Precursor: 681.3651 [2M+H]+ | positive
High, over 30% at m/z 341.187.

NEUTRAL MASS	340.1787
FORMULA	C20H24N2O3
PRECURSOR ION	C40H49N4O6+
FRAGMENTS	341.187 C20H25N2O3+
INSTRUMENT	Bruker timsTOF Pro 2
COLLISION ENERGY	20 eV
CCS	257.8
